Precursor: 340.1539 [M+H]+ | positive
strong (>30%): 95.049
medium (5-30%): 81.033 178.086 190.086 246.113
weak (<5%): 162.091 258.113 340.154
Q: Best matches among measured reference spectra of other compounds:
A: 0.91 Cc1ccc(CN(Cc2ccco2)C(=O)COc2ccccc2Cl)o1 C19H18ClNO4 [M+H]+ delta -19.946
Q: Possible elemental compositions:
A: C15H22ClN5O2 (+1.2 ppm), C20H21NO4 (-1.3 ppm), C12H23ClFN5O3 (-2.1 ppm), C13H26FN3O2S2 (+4.6 ppm); 25 CHNOPSFCl formulas within 5 ppm
Q: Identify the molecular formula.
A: C20H21NO4
Q: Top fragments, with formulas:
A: 246.113 C14H16NO3+; 178.086 C10H12NO2+; 95.049 C6H7O+
Q: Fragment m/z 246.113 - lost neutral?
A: C6H6O
Q: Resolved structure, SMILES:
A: Cc1cccc(OCC(=O)N(Cc2ccco2)Cc2ccc(C)o2)c1
Q: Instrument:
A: Orbitrap ID-X
Q: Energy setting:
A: 15% (normalized)
